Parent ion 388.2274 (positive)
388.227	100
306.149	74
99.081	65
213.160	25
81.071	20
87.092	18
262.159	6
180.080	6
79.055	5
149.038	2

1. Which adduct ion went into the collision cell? [M+H]+
2. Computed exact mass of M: 387.2192
3. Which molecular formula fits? C18H33N3O4S
4. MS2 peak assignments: 306.149 C12H24N3O4S+, 262.159 C11H24N3O2S+, 213.160 C11H21N2O2+, 99.081 C6H11O+, 87.092 C4H11N2+, 81.071 C6H9+, 79.055 C6H7+
5. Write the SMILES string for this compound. CC1CCOC(C(=O)N2CCN(S(=O)(=O)N(C)C3CCCCC3)CC2)C1
6. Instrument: Bruker timsTOF Pro 2
7. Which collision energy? stepped 20/40/60 eV
8. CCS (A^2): 196.3
